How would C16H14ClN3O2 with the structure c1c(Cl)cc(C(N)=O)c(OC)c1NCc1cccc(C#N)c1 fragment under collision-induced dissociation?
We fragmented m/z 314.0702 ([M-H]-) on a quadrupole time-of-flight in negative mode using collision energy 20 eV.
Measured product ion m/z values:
{160.0278, 11}
{161.0356, 5}
{263.0702, 98}
{299.0465, 100}
{314.0697, 8}
CCS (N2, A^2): 185.7
